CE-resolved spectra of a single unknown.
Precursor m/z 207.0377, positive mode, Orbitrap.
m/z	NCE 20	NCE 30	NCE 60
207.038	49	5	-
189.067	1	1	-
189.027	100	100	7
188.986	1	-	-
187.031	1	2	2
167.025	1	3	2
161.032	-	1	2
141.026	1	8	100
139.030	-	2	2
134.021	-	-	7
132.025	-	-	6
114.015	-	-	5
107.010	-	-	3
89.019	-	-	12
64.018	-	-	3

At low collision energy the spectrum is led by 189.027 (C7H4F3N2O+); at high energy, 141.026 (C6H3F2N2+) takes over.
Question: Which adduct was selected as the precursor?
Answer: [M+H]+
Question: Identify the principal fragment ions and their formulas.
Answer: 189.027 C7H4F3N2O+, 141.026 C6H3F2N2+
Question: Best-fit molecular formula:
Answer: C7H5F3N2O2
Question: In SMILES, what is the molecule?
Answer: Nc1nccc(C(F)(F)F)c1C(=O)O
Question: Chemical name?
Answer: 2-AMINO-4-(TRIFLUOROMETHYL)NICOTINIC ACID
